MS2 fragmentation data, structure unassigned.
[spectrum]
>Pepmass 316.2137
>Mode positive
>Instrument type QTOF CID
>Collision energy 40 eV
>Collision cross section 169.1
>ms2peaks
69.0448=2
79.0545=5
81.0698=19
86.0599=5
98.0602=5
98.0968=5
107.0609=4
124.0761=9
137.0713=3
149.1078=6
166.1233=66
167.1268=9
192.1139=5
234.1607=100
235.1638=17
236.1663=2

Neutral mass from [M+H]+: 316.2137 - 1.0073 = 315.2064 Da.
At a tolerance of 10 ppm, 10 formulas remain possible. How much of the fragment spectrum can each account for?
C17H25N5O +1.6 ppm, 89%
C14H26FN5O2 -2.0 ppm, 50%
C15H30N3O2P -3.6 ppm, 50%
Result: C17H25N5O explains the most MS/MS signal at +1.6 ppm, RDBE 8.
Fragments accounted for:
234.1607 C13H20N3O+, loss of C4H6N2
192.1139 C10H14N3O+, loss of C7H12N2
166.1233 C10H16NO+, loss of C7H10N4
149.1078 C9H13N2+, loss of C8H13N3O
124.0761 C7H10NO+, loss of C10H16N4
98.0602 C5H8NO+, loss of C12H18N4
86.0599 C4H8NO+, loss of C13H18N4
81.0698 C6H9+, loss of C11H17N5O
79.0545 C6H7+, loss of C11H19N5O
Hence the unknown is Cc1nccn1CCCC(=O)N1CCCCC1Cn1cccn1, corresponding to C17H25N5O.
